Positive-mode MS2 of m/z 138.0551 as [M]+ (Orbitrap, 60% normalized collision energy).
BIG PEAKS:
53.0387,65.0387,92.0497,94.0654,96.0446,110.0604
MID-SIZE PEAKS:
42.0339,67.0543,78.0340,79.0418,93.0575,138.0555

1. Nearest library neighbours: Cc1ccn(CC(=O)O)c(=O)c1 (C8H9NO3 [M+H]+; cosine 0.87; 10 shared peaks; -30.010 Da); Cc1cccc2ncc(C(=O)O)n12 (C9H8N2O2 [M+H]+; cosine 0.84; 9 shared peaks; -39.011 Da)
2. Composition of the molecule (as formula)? C7H8NO2+
3. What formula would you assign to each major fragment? 110.0604 C6H8NO+; 96.0446 C5H6NO+; 94.0654 C6H8N+; 93.0575 C6H7N+; 92.0497 C6H6N+; 79.0418 C5H5N+; 78.0340 C5H4N+
4. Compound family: Organoheterocyclic compounds > Pyridines and derivatives > Pyridinecarboxylic acids and derivatives
5. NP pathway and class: Alkaloids > Nicotinic acid alkaloids > Pyridine alkaloids
6. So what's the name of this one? Trigonelline
7. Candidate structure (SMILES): C[n+]1cccc(C(=O)O)c1
8. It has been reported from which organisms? Coffea arabica, Schumanniophyton magnificum, Pisum sativum, Trigonella foenum-graecum and 33 more
